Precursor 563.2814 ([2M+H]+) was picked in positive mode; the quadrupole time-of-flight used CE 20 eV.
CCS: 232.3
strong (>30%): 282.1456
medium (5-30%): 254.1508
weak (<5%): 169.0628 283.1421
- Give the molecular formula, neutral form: C13H19N3O4
- Can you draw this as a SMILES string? COc1cc(C(=O)N2CCNC(=O)C2CC(C)C)on1
